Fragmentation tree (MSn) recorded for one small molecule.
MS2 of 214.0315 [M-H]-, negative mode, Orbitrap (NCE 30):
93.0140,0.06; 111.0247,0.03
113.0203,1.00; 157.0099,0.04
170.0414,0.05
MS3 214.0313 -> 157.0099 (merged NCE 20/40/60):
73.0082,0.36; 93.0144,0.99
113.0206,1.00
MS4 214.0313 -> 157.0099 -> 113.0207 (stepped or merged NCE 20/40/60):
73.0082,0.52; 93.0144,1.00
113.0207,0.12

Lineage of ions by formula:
C9H6F2NO3- -(C2H3NO)-> C7H3F2O2- -(CO2)-> C6H3F2-
formula	C9H7F2NO3
name	2-[(3,5-difluorophenyl)formamido]acetic acid
smiles	O=C(O)CNC(=O)c1cc(F)cc(F)c1
